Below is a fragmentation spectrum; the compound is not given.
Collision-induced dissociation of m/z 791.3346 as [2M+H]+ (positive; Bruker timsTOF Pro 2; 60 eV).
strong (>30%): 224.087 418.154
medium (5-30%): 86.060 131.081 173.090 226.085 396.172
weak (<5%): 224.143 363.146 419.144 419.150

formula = C22H22FN3O3
smiles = NC(=O)C1CN(C(=O)CCc2c(-c3ccccc3)[nH]c3ccc(F)cc23)CCO1
